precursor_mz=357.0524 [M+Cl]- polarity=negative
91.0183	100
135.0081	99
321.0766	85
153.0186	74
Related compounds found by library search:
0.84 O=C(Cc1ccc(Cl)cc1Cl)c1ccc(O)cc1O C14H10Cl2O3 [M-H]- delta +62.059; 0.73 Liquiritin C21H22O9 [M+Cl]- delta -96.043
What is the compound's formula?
C19H14O5
Which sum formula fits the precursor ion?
C19H14ClO5-
Resolved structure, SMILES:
O=C(COC(=O)c1ccc(O)cc1O)c1ccc2ccccc2c1
Which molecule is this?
2-(2-naphthyl)-2-oxoethyl 2,4-dihydroxybenzoate
Which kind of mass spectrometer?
Orbitrap ID-X
Collision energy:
stepped or merged NCE 15/20/60
